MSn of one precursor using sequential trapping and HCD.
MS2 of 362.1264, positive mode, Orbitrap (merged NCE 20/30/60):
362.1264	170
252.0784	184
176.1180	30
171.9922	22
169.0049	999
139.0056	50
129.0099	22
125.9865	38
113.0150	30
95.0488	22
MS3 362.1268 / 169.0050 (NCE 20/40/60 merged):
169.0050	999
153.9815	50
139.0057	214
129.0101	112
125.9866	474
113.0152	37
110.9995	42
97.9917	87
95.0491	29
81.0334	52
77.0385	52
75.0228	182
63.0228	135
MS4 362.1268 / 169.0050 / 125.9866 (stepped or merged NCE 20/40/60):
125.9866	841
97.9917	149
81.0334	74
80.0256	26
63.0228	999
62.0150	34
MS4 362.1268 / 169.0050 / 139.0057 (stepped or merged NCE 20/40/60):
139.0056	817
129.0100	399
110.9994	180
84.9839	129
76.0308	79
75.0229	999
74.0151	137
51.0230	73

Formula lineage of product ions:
C18H21ClN3O3+, minus C10H15N3O gives C8H6ClO2+, minus C2H3O gives C6H3ClO+
Adduct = [M+H]+
Formula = C18H20ClN3O3
Smiles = COc1ccc(Cl)cc1C(=O)N1CCC(COc2ccc(C)nn2)C1
